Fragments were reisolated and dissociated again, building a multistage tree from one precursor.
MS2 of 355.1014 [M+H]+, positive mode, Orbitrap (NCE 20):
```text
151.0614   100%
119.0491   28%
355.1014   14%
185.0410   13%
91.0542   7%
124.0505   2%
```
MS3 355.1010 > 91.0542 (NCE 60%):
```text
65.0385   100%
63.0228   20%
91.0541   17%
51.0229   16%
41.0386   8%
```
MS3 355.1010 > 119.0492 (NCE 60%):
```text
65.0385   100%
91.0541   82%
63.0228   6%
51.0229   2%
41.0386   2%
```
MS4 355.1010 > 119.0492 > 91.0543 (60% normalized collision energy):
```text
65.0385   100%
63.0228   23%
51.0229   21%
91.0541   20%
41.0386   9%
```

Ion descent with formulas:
C15H14F3N4O3+ -(C8H7F3N4O3)-> C7H7+
C15H14F3N4O3+ -(C7H7F3N4O2)-> C8H7O+ -(CO)-> C7H7+
Write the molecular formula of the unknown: C15H13F3N4O3
Molecular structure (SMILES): Cc1noc2ncnc(NC(CO)c3ccccc3OC(F)(F)F)c12
